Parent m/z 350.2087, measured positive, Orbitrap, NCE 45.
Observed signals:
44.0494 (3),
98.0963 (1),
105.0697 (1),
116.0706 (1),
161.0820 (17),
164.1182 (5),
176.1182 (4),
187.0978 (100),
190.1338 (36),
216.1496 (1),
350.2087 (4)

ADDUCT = [M+H]+
CANDIDATE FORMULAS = C19H23N7 (-0.2 ppm), C15H28FN3O5 (+0.4 ppm), C18H33ClFNS (+2.3 ppm), C18H27N3O4 (+3.6 ppm); 13 CHNOPSFCl formulas within 5 ppm
FORMULA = C19H23N7
FRAGMENTS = 190.1338 C11H16N3+, 187.0978 C10H11N4+, 176.1182 C10H14N3+, 164.1182 C9H14N3+, 161.0820 C8H9N4+
RDBE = 12
GROUPS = piperazine; pyrimidine
SMILES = Cc1nc(C2CC2)nc(N2CCN(c3ncnc4[nH]ccc34)CC2)c1C
